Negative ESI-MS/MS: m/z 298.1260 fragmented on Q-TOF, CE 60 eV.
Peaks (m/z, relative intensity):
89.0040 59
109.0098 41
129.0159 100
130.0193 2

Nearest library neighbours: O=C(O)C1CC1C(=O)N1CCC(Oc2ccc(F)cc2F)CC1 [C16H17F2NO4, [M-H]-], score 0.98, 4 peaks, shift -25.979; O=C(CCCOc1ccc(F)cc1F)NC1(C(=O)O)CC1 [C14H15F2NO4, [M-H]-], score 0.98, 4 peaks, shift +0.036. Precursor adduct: [M-H]-. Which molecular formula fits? C15H19F2NO3. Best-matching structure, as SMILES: CCC(C(=O)O)N1CCC(Oc2ccc(F)cc2F)CC1.
